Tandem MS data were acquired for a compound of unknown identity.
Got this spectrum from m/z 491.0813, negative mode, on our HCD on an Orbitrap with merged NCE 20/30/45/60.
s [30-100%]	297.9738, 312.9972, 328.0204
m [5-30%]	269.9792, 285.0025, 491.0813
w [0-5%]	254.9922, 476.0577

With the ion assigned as [M-H]-, the free molecule has mass 491.0813 + 1.0073 = 492.0886.
Searched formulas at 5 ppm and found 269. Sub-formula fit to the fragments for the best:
C19H20N6O6S2 0.0 ppm, 99%
C21H23F3O6S2 -0.5 ppm, 98%
C22H20O13 -3.7 ppm, 100%
Given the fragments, C22H20O13 is the most plausible formula (-3.7 ppm; RDBE 13).
Key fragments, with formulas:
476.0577 C21H16O13-, loss of a methyl radical (CH3)
328.0204 C16H8O8-, loss of C6H11O5
312.9972 C15H5O8-, loss of C7H14O5
285.0025 C14H5O7-, loss of C8H14O6
Substructure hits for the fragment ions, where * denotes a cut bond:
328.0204 *Oc1cc2c(=O)oc3c(OC)c(O)cc4c(=O)oc(c1OC)c2c34
Conclusion: 3,3'-Di-O-Methylellagic Acid 4'-Glucoside, C22H20O13, COc1c(O)cc2c(=O)oc3c(OC)c(OC4OC(CO)C(O)C(O)C4O)cc4c(=O)oc1c2c34.
Assign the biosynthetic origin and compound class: Shikimates and Phenylpropanoids > Coumarins > Simple coumarins
Known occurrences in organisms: Tamarix senegalensis, Tamarix nilotica, Tamarix aphylla
